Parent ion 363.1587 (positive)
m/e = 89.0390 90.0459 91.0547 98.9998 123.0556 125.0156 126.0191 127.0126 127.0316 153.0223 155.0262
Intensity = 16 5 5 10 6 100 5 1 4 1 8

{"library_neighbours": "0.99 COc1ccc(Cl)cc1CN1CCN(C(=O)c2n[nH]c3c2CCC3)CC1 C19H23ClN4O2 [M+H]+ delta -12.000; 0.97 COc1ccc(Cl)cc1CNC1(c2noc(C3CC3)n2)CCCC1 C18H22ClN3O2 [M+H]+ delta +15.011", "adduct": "[M+H]+", "neutral_mass": "362.1510", "candidate_formulas": "C13H20F2N6O4 (0.0 ppm), C18H23ClN4O2 (+1.3 ppm), C10H21F3N6O5 (-3.1 ppm); 87 CHNOPSFCl formulas within 10 ppm", "formula": "C18H23ClN4O2", "fragments": "125.0156 C7H6Cl+, 98.9998 C5H4Cl+, 89.0390 C7H5+", "diagnostic_ions": "125.0156 = chlorobenzyl, 91.0547 = benzyl/tropylium", "rdbe": "9", "groups": "amide; methoxy; tertiary amine; benzene ring; piperazine; pyrazole; aryl chloride", "smiles": "COc1ccc(Cl)cc1CN1CCN(C(=O)c2n[nH]c(C)c2C)CC1", "instrument": "Bruker timsTOF Pro 2", "collision_energy": "60 eV", "ccs": "190.9"}
